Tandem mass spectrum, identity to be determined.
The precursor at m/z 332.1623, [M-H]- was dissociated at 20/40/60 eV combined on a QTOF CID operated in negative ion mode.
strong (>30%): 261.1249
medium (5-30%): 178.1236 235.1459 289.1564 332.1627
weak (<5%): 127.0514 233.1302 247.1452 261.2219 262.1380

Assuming [M-H]-, what neutral mass results? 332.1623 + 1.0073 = 333.1696 Da.
Exam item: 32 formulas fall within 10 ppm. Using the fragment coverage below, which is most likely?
C10H23N9O2S +0.1 ppm, 90%
C9H25ClFN7O3 +1.3 ppm, 94%
C17H23N3O4 +2.2 ppm, 98%
C12H24ClN7O2 +4.7 ppm, 98%
C11H24N7O3P +5.3 ppm, 98%
Tied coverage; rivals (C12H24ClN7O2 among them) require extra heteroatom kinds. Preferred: C17H23N3O4, +2.2 ppm, RDBE 8.
Fragments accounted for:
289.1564 C16H21N2O3-, loss of isocyanic acid (CHNO)
261.1249 C14H17N2O3-, loss of C3H5NO
235.1459 C13H19N2O2-, loss of C4H3NO2
178.1236 C11H16NO-, loss of C6H6N2O3
Likely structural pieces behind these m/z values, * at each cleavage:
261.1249 *C(=O)N(*)CC(=O)Nc1cccc(COC(C)(C)C)c1
235.1459 *N(*)CC(=O)Nc1cccc(COC(C)(C)C)c1
178.1236 *Nc1cccc(COC(C)(C)C)c1
Correct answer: c1ccc(COC(C)(C)C)cc1NC(=O)CN1CCC(=O)NC1=O with formula C17H23N3O4
